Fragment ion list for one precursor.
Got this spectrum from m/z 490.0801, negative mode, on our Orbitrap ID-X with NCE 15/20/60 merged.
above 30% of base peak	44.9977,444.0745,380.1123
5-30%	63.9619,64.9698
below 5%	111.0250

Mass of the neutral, [M+HCOO]- basis: 490.0801 - 44.9982 = 445.0819 Da
Taking C22H20FNO4S2 from the 154 candidates at 5 ppm (+0.3 ppm error, RDBE 13).
Assign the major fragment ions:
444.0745 C22H19FNO4S2-, loss of formic acid from the adduct (CH2O2)
380.1123 C22H19FNO2S-, loss of CH2O4S
111.0250 C6H4FO-, loss of C17H17NO5S2
64.9698 HO2S-, loss of C23H20FNO4S
63.9619 O2S-, loss of C23H21FNO4S
These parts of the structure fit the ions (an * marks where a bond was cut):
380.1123 *CCN(CCC(*)c1cccs1)C(=O)c1cccc(Oc2ccc(F)cc2)c1
111.0250 *Oc1ccc(F)cc1
The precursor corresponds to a C22H20FNO4S2 species with structure c1(C(=O)N2CCC(c3cccs3)S(=O)(=O)CC2)cccc(Oc2ccc(F)cc2)c1.
